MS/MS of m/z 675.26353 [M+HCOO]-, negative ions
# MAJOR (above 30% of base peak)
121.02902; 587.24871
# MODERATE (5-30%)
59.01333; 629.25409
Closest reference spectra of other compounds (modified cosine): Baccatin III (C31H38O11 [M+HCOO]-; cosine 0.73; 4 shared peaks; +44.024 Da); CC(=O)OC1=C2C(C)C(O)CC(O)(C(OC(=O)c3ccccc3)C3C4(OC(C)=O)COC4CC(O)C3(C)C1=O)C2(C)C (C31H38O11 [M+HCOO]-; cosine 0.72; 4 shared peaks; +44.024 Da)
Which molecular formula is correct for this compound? C33H42O12
Key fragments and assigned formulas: 587.24871 C31H39O11-, 121.02902 C7H5O2-, 59.01333 C2H3O2-
Which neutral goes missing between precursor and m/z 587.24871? C3H4O3
Groups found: ester; alcohol; benzene ring
Resolved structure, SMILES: CC(=O)OC1CC2(O)C(OC(=O)c3ccccc3)C3C4(OC(C)=O)COC4CC(O)C3(C)C(O)C(OC(C)=O)C(=C1C)C2(C)C
Name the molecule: 9-Dihydro-13-acetylbaccatin III
Instrument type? Orbitrap ID-X
CE: NCE 15/20/60 merged
